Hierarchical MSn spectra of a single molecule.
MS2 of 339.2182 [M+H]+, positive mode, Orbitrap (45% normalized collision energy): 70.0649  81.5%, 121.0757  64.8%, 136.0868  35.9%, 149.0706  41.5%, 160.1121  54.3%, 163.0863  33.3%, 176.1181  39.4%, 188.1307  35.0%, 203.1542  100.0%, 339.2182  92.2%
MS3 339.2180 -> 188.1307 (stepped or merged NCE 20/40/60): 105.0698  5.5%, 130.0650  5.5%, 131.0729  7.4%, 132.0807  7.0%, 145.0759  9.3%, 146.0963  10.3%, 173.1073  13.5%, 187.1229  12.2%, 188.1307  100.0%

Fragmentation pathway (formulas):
C20H27N4O+ -(C8H11N2O)-> C12H16N2+
formula	C20H26N4O
smiles	Cc1cccc(N2CCN(C(=O)C3CCc4cncn4C3)CC2)c1C
